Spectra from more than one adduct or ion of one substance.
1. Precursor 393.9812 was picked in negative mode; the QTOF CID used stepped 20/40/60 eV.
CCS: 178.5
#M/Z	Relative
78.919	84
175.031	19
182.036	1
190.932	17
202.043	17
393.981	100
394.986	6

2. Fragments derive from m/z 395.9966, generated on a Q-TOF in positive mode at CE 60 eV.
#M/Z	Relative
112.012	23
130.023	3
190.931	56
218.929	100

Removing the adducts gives 394.9885 from 393.9812 as [M-H]-; 394.9893 from 395.9966 as [M+H]+.
formula	C16H9BrF3N3O
fragments	from the [M-H]- precursor, 202.043 C10H5FN3O-, 190.932 C6H2BrF2-, 78.919 Br-
smiles	O=C(Nc1cnn(-c2ccccc2F)c1)c1cc(F)c(F)cc1Br
